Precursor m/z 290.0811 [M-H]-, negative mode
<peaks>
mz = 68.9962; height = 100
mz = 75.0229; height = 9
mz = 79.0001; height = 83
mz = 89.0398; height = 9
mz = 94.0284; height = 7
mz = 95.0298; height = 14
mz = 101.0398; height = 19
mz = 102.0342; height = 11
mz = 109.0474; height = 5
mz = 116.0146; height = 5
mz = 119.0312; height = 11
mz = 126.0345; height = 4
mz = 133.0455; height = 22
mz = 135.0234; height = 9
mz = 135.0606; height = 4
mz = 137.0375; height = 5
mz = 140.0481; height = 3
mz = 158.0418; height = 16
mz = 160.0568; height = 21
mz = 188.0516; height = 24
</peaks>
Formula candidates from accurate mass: C13H13F4NO2 (+0.5 ppm), C13H22ClNS2 (+0.5 ppm), C13H16F3NOS (-7.2 ppm), C12H19Cl2N3O (-7.4 ppm); 41 CHNOPSFCl formulas within 10 ppm. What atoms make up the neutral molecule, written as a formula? C13H13F4NO2. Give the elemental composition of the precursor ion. C13H12F4NO2-. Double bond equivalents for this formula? 6. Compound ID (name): N-[2-(3-fluorophenyl)cyclopropyl]-2-(2,2,2-trifluoroethoxy)acetamide. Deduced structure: c1ccc(C2CC2NC(=O)COCC(F)(F)F)cc1F. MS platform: Bruker timsTOF Pro 2. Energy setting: 60 eV. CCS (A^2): 164.5.
